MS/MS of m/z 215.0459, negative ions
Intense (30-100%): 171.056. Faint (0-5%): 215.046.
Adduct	[M-H]-
Candidate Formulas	C9H10F2N2S (-0.5 ppm), C11H8N2O3 (-1.5 ppm), C7H12F3O2P (+2.2 ppm), C6H9ClN6O (+2.5 ppm); 6 CHNOPSFCl formulas within 5 ppm
Formula	C11H8N2O3
Fragments	171.056 C10H7N2O-
Neutral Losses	CO2 (carbon dioxide) to 171.056
Groups	carboxylic acid, pyridine
Smiles	O=C(O)c1ccc(-c2cccnc2)[nH]c1=O
Instrument	Orbitrap ID-X
Collision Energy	NCE 30%
